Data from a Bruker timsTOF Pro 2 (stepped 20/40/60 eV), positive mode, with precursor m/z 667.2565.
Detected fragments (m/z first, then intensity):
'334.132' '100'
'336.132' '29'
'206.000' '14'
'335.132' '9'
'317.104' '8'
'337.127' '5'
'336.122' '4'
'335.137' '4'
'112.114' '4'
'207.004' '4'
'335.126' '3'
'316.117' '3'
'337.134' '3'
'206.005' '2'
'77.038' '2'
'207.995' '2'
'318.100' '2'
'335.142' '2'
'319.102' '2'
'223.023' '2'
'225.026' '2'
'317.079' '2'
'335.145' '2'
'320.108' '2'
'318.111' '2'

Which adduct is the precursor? [2M+H]+. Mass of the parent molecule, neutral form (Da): 333.1244. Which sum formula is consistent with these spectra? C17H20ClN3O2. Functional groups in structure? amide; primary amine; benzene ring; piperidine; aryl chloride. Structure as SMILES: CC(N)C1CCCN(C(=O)c2ncoc2-c2ccccc2Cl)C1.
